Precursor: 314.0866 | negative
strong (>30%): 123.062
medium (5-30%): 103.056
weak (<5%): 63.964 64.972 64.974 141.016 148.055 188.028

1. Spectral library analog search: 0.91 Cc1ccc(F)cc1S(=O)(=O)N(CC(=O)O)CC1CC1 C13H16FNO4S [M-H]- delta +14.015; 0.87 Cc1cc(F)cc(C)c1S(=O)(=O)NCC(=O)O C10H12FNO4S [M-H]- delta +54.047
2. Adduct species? [M-H]-
3. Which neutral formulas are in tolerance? C14H18FNO4S (-0.6 ppm), C13H17NO8 (-4.9 ppm), C9H14ClN9O2 (-6.4 ppm), C14H13N5O4 (-9.1 ppm), C8H16F2N5O4P (+9.8 ppm); 46 CHNOPSFCl formulas within 10 ppm
4. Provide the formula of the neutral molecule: C14H18FNO4S
5. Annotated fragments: 123.062 C8H8F-; 103.056 C8H7-; 63.964 O2S-
6. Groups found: carboxylic acid, sulfonamide, benzene ring, aryl fluoride
7. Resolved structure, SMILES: c1c(F)cc(C)c(S(=O)(=O)N(CCC(=O)O)C2CC2)c1C
8. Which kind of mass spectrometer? Bruker timsTOF Pro 2
9. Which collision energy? 60 eV
10. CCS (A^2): 167.0
